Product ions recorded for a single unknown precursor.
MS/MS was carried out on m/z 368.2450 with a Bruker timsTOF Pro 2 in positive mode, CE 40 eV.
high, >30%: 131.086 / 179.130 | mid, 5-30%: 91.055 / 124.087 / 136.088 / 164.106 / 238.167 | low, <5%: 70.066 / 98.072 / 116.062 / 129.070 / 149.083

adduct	[M+H]+
formula	C21H29N5O
groups	amide, tertiary amine, aniline nitrogen, benzene ring, piperazine, pyrazole
smiles	Cc1cc(N2CCN(CC(=O)N(C)C3CCCc4ccccc43)CC2)n[nH]1
